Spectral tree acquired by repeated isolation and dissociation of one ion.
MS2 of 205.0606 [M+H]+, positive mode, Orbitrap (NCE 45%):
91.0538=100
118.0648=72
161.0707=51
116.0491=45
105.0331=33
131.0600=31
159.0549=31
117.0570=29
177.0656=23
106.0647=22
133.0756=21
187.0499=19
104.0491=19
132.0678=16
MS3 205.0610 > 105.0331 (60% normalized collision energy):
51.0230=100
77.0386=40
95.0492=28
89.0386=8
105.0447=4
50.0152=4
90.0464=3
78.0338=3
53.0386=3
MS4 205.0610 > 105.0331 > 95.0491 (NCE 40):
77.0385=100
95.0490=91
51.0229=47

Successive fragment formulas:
C10H9N2O3+ -(C3H4N2O2)-> C7H5O+
Question: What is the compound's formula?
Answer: C10H8N2O3
Question: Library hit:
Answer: 4-(2-oxo-2,3-dihydro-1H-imidazol-1-yl)benzoic acid
Question: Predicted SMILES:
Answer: O=C(O)c1ccc(-n2cc[nH]c2=O)cc1
